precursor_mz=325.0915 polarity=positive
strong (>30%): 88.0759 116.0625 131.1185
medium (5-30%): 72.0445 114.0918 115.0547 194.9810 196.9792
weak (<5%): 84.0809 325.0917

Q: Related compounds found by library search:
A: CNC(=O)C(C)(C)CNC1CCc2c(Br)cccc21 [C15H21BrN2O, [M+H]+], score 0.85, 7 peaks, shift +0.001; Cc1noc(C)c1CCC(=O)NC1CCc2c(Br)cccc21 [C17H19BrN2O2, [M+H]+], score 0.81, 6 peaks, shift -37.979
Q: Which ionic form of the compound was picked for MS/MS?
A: [M+H]+
Q: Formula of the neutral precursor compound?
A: C15H21BrN2O
Q: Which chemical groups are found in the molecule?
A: amide, secondary amine, benzene ring, aryl bromide
Q: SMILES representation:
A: CC(CC(=O)N(C)C)NC1CCc2c(Br)cccc21
Q: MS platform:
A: Bruker timsTOF Pro 2
Q: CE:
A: stepped 20/40/60 eV
Q: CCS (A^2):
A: 169.1
